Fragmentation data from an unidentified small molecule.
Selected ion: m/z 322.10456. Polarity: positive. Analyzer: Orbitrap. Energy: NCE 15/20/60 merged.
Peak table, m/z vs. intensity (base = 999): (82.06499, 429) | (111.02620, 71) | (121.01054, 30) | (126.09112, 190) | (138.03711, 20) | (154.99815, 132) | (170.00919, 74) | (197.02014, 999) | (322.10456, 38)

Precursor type [M+H]+; M(neutral) = 322.10456 - 1.0073 = 321.0973 Da.
Got 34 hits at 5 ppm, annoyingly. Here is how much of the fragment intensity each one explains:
C11H16FN3O7 +0.2 ppm, 94%
C15H11N7O2 -0.4 ppm, 83%
C15H19N3OS2 +1.0 ppm, 100%
C8H16F4N5O2P -1.5 ppm, 94%
C12H20FN3O2S2 -2.5 ppm, 100%
Candidate C15H19N3OS2 preferred (+1.0 ppm, RDBE 8); candidates such as C12H20FN3O2S2 achieve the same coverage only with more heteroatom kinds.
Can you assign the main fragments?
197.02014 C8H9N2S2+, loss of C7H11NO
126.09112 C7H12NO+, loss of C8H8N2S2
82.06499 C5H8N+, loss of C10H12N2OS2
Substructure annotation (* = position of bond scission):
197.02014 *Nc1nc(-c2ccc(C)s2)cs1
126.09112 *C(=O)CCC1CCNC1
82.06499 *CC1CCNC1
These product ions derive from Cc1ccc(-c2csc(NC(=O)CCC3CCNC3)n2)s1, molecular formula C15H19N3OS2.
